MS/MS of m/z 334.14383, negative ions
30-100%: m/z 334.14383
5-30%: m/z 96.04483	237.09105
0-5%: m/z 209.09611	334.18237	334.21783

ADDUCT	[M-H]-
CANDIDATE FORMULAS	C11H19F2N7O3 (-1.9 ppm), C21H21NO3 (-3.1 ppm), C17H17N7O (+4.9 ppm); 21 CHNOPSFCl formulas within 5 ppm
FORMULA	C21H21NO3
PRECURSOR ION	C21H20NO3-
FRAGMENTS	237.09105 C16H13O2-, 96.04483 C5H6NO-
SMILES	c1(O)ccc(C)cc1C(CC(=O)NCc1ccco1)c1ccccc1
NAME	N-(furan-2-ylmethyl)-3-(2-hydroxy-5-methylphenyl)-3-phenylpropanamide
INSTRUMENT	Orbitrap ID-X
COLLISION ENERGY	NCE 20%
